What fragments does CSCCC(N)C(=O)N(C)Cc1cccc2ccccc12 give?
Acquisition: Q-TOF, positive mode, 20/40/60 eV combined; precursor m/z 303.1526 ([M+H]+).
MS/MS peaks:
picco 115.0548 int. 17
picco 115.0874 int. 5
picco 141.0708 int. 100
Collision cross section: 172.6
